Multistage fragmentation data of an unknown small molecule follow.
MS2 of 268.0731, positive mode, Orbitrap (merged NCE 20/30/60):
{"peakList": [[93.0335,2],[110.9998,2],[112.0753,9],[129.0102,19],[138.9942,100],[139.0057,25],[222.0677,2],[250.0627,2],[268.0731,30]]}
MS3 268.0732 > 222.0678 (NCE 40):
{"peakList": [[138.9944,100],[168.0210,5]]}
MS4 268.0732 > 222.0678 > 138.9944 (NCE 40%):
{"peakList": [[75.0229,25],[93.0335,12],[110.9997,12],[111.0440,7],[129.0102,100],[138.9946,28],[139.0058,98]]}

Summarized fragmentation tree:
C13H15ClNO3+ -(CH2O2)-> C12H13ClNO+ -(C5H9N)-> C7H4ClO+
1. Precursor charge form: [M+H]+
2. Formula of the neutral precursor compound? C13H14ClNO3
3. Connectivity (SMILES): O=C(O)C1CCN(C(=O)c2ccc(Cl)cc2)CC1
